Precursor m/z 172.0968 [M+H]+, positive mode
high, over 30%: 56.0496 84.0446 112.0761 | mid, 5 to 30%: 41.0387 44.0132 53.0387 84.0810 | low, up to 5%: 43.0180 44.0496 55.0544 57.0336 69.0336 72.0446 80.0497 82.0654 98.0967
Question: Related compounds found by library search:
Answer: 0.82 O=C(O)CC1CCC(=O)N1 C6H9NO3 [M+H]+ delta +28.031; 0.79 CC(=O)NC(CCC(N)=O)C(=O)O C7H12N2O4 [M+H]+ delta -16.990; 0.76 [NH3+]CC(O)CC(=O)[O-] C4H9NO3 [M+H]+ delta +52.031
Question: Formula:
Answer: C8H13NO3
Question: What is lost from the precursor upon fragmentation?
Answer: C2H4O2 (acetic acid) to 112.0761
Question: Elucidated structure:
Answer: CCN1C(=O)CCC1CC(=O)O
Question: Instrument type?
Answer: Orbitrap ID-X
Question: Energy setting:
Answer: 60% (normalized)
